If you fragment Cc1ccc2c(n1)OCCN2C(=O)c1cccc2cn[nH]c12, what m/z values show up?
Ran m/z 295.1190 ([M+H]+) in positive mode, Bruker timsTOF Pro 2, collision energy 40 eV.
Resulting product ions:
mz         Height
90.035     12
92.050     2
117.045    36
124.064    4
133.077    3
145.040    100
151.087    44
171.056    3
CCS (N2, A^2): 169.9
